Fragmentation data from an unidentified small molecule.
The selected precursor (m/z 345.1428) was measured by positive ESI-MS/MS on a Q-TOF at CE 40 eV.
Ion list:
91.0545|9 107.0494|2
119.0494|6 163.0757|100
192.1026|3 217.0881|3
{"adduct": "[M+H]+", "formula": "C16H19F3N2O3", "smiles": "O=C(NCCc1ccc2c(c1)OCCO2)C1CN(CC(F)(F)F)C1"}
